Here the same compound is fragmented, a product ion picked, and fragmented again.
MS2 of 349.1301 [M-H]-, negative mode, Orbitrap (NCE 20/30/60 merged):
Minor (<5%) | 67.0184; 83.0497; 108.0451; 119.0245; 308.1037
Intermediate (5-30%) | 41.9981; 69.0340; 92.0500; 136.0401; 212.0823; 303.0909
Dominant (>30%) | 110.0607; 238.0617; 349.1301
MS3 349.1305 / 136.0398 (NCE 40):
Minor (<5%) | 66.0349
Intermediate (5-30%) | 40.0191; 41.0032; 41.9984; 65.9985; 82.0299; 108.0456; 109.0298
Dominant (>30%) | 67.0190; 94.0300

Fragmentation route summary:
C19H17N4O3-, minus C12H11N3O gives C7H6NO2-
1. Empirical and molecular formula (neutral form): C19H18N4O3
2. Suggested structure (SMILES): Cc1noc(C)c1CC(=O)Nc1cccc(C(=O)Nc2ccccn2)c1
